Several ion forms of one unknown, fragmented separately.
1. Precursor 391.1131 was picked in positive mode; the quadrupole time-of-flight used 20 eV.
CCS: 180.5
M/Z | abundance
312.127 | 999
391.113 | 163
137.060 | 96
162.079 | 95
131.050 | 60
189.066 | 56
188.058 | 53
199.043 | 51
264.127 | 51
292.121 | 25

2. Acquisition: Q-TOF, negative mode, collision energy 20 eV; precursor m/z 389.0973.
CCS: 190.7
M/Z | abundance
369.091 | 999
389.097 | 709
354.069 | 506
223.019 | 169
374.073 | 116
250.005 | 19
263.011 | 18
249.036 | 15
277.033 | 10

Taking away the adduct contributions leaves 390.1058 from 391.1131 as [M+H]+, 390.1046 from 389.0973 as [M-H]-.
1. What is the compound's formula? C19H19FN2O4S
2. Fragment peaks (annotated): from the [M-H]- precursor, 374.073 C18H15FN2O4S-; 369.091 C19H17N2O4S-; 354.069 C18H14N2O4S-
3. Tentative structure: COc1cc(Cc2noc(C(F)Cc3ccccc3)n2)ccc1S(C)(=O)=O
4. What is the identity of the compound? 5-(1-fluoro-2-phenylethyl)-3-[(4-methanesulfonyl-3-methoxyphenyl)methyl]-1,2,4-oxadiazole
